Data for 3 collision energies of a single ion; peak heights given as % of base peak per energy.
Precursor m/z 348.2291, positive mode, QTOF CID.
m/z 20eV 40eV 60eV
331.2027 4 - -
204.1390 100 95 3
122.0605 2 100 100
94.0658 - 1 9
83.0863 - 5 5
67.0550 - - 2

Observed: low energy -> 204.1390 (C13H18NO+) base peak; high energy -> 122.0605 (C7H8NO+) base peak.
adduct: [M+H]+
fragments: 204.1390 C13H18NO+; 122.0605 C7H8NO+
formula: C19H29N3O3
smiles: COC1CC(C(N)=O)N(C(=O)c2cc(C)n(C3CCCCC3)c2C)C1
